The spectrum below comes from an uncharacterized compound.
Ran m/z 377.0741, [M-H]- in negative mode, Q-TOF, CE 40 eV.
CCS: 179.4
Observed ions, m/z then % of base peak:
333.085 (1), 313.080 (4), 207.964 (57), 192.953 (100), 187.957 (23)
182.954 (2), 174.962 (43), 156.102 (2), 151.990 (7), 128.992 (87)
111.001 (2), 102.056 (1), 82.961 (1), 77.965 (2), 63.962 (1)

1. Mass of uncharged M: 378.0816
2. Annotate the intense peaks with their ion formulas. 207.964 C6H4ClFNO2S-, 192.953 C6H3ClFO2S-, 187.957 C6H3ClNO2S-, 128.992 C6H3ClF-
3. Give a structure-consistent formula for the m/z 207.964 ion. C6H4ClFNO2S-
4. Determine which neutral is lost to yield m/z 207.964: C9H15NO2
5. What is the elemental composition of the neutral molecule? C15H20ClFN2O4S
6. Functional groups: carboxylic acid, tertiary amine, sulfonamide, benzene ring, piperidine, aryl fluoride, aryl chloride
7. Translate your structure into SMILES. CCN(CC(=O)O)C1CCN(S(=O)(=O)c2cccc(Cl)c2F)CC1
8. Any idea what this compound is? 2-{[1-(3-chloro-2-fluorobenzenesulfonyl)piperidin-4-yl](ethyl)amino}acetic acid
